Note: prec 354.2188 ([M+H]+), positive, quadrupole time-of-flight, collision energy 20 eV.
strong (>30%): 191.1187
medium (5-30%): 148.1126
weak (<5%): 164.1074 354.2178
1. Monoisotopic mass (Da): 353.2103
2. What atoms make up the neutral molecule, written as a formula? C21H27N3O2
3. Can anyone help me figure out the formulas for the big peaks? 191.1187 C11H15N2O+, 148.1126 C10H14N+
4. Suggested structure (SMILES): O1CCN(C(=O)NC(c2ncccc2C)C(C)C)C(c2ccccc2)C1
